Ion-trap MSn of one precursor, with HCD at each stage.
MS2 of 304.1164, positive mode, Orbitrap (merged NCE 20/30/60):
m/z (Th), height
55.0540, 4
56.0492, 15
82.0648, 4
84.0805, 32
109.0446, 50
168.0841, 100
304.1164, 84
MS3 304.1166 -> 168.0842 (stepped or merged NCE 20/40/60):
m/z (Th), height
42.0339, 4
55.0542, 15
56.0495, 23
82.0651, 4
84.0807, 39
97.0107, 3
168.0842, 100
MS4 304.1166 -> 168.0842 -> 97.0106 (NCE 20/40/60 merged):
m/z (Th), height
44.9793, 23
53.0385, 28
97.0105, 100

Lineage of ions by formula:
C17H19FNOS+ -(C8H5FO)-> C9H14NS+ -(C4H9N)-> C5H5S+
adduct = [M+H]+
formula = C17H18FNOS
smiles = O=C(Cc1ccc(F)cc1)N1CCC(c2ccsc2)CC1
